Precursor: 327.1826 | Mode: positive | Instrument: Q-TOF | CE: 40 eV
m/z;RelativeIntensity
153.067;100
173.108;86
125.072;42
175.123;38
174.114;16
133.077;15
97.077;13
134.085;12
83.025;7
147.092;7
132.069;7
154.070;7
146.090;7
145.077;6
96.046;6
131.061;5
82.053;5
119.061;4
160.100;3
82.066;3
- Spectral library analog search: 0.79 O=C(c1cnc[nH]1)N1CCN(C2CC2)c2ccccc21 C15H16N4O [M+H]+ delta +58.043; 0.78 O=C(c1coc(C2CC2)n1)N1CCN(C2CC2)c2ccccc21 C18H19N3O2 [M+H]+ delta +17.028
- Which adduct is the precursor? [M+H]+
- Possible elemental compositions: C11H22N10S (+1.1 ppm), C18H22N4O2 (+3.2 ppm), C13H20F2N8 (-7.9 ppm), C16H32Cl2O2 (-8.0 ppm), C12H27ClN4O4 (+9.9 ppm); 32 CHNOPSFCl formulas within 10 ppm
- What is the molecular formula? C18H22N4O2
- Which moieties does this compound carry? amide, aniline nitrogen, benzene ring
- Proposed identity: 1-(4-cyclopropyl-1,2,3,4-tetrahydroquinoxalin-1-yl)-4-(3-methyl-1,2,4-oxadiazol-5-yl)butan-1-one
- Structure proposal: O=C(CCCc1nc(C)no1)N1CCN(C2CC2)c2ccccc21
